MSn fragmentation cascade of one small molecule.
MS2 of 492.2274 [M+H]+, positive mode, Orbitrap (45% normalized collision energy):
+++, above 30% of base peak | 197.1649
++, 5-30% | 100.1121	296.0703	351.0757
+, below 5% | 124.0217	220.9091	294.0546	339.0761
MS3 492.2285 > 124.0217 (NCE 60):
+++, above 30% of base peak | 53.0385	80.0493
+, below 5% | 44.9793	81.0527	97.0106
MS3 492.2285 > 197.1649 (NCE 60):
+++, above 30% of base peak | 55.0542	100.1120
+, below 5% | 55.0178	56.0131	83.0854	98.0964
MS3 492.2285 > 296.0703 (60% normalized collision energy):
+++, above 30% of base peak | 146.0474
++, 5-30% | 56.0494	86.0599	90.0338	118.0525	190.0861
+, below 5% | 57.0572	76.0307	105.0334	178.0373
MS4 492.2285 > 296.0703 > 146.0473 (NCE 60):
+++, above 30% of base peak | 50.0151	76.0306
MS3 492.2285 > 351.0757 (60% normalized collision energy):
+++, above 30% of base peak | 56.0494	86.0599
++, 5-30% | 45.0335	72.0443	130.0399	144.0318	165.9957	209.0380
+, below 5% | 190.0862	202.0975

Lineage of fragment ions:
C23H34N5O5S+ -(C17H28N4O5)-> C6H6NS+
C23H34N5O5S+ -(C12H13N3O4S)-> C11H21N2O+
C23H34N5O5S+ -(C9H19N)-> C14H15N4O5S+
- Molecular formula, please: C23H33N5O5S
- Structure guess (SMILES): c1(-c2ccc(S(=O)(=O)N3CCOCC3)cc2)nnc(C(=O)NCCC(C)N2CCCCCC2)o1
- What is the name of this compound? N-[3-(AZEPAN-1-YL)BUTYL]-5-[4-(MORPHOLINE-4-SULFONYL)PHENYL]-1,3,4-OXADIAZOLE-2-CARBOXAMIDE
